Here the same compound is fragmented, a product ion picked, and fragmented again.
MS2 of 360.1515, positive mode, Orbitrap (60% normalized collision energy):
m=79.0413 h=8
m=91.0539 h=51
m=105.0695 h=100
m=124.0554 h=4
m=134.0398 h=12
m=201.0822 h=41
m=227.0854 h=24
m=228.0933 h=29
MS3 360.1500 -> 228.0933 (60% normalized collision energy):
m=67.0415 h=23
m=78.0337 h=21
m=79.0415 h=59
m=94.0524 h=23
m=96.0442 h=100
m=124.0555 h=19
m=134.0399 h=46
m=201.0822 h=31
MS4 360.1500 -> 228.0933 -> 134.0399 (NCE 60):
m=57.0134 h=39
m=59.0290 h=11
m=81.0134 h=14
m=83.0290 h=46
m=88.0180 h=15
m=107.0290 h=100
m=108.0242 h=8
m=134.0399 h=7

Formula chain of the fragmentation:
C22H19FN3O+ -(C9H8O)-> C13H11FN3+
1. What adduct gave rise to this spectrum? [M+H]+
2. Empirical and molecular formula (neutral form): C22H18FN3O
3. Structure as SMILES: O=C(CCc1ccccc1)Nc1c(-c2ccc(F)cc2)nc2ccccn12
4. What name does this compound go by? N-[2-(4-fluorophenyl)imidazo[1,2-a]pyridin-3-yl]-3-phenylpropanamide
